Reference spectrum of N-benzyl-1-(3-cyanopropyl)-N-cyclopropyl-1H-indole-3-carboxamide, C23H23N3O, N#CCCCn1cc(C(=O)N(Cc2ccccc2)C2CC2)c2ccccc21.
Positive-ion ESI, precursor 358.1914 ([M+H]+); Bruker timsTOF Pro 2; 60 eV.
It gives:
**large [> 30 %]** 211.087 [C13H11N2O+],144.045 [C9H6NO+],143.037 [C9H5NO+],116.050 [C8H6N+]
**medium [5–30 %]** 156.081 [C11H10N+],143.074 [C10H9N+],130.066 [C9H8N+],129.058 [C9H7N+],115.042 [C8H5N+],91.055 [C7H7+],89.039 [C7H5+]
**small [≤ 5 %]** 170.060 [C11H8NO+],157.053 [C10H7NO+]
